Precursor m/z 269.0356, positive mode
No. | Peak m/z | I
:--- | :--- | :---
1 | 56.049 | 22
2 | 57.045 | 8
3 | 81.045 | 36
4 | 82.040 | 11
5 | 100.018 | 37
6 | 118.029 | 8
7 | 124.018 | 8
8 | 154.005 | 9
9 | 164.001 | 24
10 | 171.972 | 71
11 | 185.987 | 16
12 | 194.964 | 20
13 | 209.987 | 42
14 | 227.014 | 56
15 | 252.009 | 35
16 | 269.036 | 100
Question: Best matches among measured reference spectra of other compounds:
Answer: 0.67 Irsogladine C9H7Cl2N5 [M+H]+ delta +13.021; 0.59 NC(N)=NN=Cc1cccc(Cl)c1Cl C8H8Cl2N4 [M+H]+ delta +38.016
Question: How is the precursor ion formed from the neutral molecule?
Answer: [M+H]+
Question: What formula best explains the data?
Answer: C11H10Cl2N4
Question: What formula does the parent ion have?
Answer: C11H11Cl2N4+
Question: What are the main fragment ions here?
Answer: 252.009 C11H8Cl2N3+
Question: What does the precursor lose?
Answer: H3N (ammonia) to 252.009
Question: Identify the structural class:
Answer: Pyrimidines and pyrimidine derivatives
Question: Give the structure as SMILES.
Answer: n1c(NC)cc(-c2cccc(Cl)c2Cl)nc1N
Question: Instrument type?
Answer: Orbitrap ID-X, MSn scans merged into one pseudo-MS2
Question: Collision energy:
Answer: NCE 20/40/60 merged
